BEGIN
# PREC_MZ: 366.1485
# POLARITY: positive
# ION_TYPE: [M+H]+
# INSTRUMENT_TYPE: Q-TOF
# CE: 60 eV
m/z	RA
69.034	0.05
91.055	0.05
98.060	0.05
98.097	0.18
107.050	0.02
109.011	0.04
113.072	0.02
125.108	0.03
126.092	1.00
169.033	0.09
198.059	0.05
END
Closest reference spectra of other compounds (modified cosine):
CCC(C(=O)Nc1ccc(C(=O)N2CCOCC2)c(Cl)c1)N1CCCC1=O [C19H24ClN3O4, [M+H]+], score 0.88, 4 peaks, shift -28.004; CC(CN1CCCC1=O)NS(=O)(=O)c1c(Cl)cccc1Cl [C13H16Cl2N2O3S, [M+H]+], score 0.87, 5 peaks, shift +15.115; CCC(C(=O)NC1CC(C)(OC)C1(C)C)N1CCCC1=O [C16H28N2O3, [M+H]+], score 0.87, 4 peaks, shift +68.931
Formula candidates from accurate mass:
C17H23N3O4S (+0.8 ppm), C13H16F5N7 (+6.8 ppm), C19H21F2NO4 (-7.2 ppm), C20H25ClFNS (+8.8 ppm); 82 CHNOPSFCl formulas within 10 ppm
What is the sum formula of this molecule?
C17H23N3O4S
For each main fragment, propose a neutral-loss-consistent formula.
198.059 C9H12NO2S+; 169.033 C8H9O2S+; 126.092 C7H12NO+; 98.097 C6H12N+; 69.034 C4H5O+
SMILES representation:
CC(CN1CCCC1=O)NC(=O)N1CCS(=O)(=O)c2ccccc2C1
